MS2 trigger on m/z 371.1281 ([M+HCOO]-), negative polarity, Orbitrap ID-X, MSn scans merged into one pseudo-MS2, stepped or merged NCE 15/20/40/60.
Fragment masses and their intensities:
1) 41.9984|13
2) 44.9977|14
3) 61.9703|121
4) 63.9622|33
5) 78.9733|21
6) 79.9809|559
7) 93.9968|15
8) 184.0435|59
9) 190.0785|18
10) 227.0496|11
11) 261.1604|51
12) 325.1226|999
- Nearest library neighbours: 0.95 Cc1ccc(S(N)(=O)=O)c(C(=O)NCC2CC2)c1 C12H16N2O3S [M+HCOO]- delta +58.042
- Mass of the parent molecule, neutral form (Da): 326.1300
- Which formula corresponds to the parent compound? C15H22N2O4S
- Name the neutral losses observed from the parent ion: CH2O2 (formic acid from the adduct) to 325.1226
- Structural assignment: c1(S(N)(=O)=O)cc(C(=O)NC2CCCOCC2)cc(C)c1C
